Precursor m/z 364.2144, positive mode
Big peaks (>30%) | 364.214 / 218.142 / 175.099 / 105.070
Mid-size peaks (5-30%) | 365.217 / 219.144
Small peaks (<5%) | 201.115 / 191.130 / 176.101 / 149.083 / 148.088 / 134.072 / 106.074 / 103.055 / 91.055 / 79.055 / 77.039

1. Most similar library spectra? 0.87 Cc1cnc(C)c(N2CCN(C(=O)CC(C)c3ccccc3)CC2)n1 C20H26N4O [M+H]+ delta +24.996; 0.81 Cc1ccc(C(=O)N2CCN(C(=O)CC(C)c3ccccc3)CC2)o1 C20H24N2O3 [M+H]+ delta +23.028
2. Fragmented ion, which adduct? [M+H]+
3. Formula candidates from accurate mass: C9H28F2N9O2P (-0.1 ppm), C20H30ClN3O (-1.7 ppm), C17H33NO5S (-2.3 ppm), C21H25N5O (+3.3 ppm), C16H31FN3O3P (-4.4 ppm); 30 CHNOPSFCl formulas within 10 ppm
4. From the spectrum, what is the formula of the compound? C21H25N5O
5. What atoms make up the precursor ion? C21H26N5O+
6. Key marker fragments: 91.055 = benzyl/tropylium; 77.039 = phenyl
7. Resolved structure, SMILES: Cc1nnc(N2CCN(C(=O)CC(C)c3ccccc3)CC2)c(C#N)c1C
8. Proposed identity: 5,6-dimethyl-3-[4-(3-phenylbutanoyl)piperazin-1-yl]pyridazine-4-carbonitrile
9. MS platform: Bruker timsTOF Pro 2
10. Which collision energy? 20/40/60 eV combined
11. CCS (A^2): 181.9
